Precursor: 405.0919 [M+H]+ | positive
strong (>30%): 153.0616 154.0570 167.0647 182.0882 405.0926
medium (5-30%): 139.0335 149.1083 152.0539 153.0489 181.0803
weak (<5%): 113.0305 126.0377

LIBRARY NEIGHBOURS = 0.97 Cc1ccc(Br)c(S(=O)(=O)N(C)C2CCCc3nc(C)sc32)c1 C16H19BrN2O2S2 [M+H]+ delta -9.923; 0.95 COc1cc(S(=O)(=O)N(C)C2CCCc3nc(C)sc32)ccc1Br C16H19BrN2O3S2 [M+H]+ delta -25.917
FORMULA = C17H19F3N2O2S2
PRECURSOR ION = C17H20F3N2O2S2+
SMILES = Cc1nc2c(s1)C(N(C)S(=O)(=O)c1ccc(C(F)(F)F)c(C)c1)CCC2
INSTRUMENT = Bruker timsTOF Pro 2
COLLISION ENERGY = 40 eV
CCS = 191.7
